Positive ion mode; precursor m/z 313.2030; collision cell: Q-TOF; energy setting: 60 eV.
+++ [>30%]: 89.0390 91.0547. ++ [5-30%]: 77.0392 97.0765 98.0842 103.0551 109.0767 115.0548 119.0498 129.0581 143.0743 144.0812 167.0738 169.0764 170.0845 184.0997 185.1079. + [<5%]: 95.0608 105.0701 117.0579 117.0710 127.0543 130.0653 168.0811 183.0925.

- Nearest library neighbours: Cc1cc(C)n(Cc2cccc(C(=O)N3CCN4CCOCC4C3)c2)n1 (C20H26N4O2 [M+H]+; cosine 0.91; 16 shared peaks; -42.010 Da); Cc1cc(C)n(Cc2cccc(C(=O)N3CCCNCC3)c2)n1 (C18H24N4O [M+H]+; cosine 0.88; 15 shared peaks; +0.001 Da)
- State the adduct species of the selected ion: [M+H]+
- Formulas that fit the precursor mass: C18H24N4O (+2.3 ppm), C16H29N2O2P (-3.0 ppm), C17H29ClN2O (-3.6 ppm), C18H32S2 (+3.8 ppm), C12H29ClN4O3 (+9.3 ppm); 20 CHNOPSFCl formulas within 10 ppm
- Which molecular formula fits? C18H24N4O
- Annotate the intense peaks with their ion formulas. 143.0743 C10H9N+, 119.0498 C8H7O+, 109.0767 C6H9N2+, 91.0547 C7H7+, 89.0390 C7H5+
- To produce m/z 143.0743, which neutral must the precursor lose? C8H16N3O
- Diagnostic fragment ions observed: 91.0547 = benzyl/tropylium
- functional_groups: amide, secondary amine, benzene ring, piperazine, pyrazole
- Annotation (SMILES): Cc1cc(C)n(Cc2cccc(C(=O)N3CCNC(C)C3)c2)n1
